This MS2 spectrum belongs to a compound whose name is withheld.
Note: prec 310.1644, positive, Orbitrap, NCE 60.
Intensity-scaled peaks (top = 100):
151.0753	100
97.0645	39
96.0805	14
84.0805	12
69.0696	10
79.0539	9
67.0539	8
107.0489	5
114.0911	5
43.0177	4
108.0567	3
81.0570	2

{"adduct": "[M+H]+", "neutral_mass": "309.1576", "precursor_ion": "C16H24NO5+", "fragments": "151.0753 C9H11O2+; 107.0489 C7H7O+; 97.0645 C6H9O+; 96.0805 C6H10N+; 84.0805 C5H10N+; 79.0539 C6H7+; 69.0696 C5H9+; 67.0539 C5H7+", "diagnostic_ions": "107.0489 = hydroxybenzyl", "formula": "C16H23NO5", "rdbe": "6", "groups": "amide, alcohol, methoxy, benzene ring", "smiles": "OC1(CNC(=O)Cc2ccc(OC)c(OC)c2)CCOCC1"}
